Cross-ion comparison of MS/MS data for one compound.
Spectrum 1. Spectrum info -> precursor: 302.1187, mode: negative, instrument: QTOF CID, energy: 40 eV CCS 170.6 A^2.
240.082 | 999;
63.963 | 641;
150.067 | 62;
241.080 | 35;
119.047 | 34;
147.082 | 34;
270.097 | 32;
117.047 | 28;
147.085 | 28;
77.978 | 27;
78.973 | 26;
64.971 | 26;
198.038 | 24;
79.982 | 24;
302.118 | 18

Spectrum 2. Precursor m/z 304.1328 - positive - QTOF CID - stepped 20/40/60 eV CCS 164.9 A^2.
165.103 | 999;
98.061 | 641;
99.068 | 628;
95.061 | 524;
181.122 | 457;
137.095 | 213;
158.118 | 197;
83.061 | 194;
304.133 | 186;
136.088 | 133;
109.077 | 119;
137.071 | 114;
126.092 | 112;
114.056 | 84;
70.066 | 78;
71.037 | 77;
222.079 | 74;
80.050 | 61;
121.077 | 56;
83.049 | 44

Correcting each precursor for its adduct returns 303.1260 from 302.1187 as [M-H]-, 303.1255 from 304.1328 as [M+H]+.
{"formula": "C12H21N3O4S", "fragments": "from the [M-H]- precursor, 240.082 C10H14N3O2S-, 150.067 C7H8N3O-, 63.963 O2S-", "name": "2-methoxy-N-[(2R,3S)-2-(1-methyl-1H-pyrazol-4-yl)oxan-3-yl]ethane-1-sulfonamide", "smiles": "COCCS(=O)(=O)NC1CCCOC1c1cnn(C)c1"}
